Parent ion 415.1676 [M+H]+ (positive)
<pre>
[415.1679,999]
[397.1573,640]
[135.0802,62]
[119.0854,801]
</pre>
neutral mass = 414.1589
formula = C19H28Cl2N4O2
fragments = 397.1573 C19H27Cl2N4O+
smiles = Cn1c(CCCCCCC(=O)NO)nc2cc(N(CCCl)CCCl)ccc21
name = Tinostamustine
instrument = Orbitrap ID-X
collision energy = NCE 20
